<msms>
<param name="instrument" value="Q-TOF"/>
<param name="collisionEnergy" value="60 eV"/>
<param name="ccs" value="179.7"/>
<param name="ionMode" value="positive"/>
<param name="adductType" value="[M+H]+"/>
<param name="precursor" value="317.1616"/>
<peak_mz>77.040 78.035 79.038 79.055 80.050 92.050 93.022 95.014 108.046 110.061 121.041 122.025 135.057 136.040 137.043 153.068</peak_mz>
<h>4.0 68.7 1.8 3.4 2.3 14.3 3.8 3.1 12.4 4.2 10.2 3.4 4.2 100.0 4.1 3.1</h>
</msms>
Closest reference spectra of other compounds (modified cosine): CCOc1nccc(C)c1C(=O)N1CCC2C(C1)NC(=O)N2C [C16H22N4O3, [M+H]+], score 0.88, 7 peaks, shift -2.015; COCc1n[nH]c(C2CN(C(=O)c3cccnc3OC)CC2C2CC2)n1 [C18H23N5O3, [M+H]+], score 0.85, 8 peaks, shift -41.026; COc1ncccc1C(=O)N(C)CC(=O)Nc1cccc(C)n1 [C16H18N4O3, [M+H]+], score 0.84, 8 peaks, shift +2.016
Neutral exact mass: 316.1535
Elemental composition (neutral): C16H20N4O3
Best-matching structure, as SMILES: COc1ccncc1C(=O)NC1CC(Cn2ccnc2)CC1O
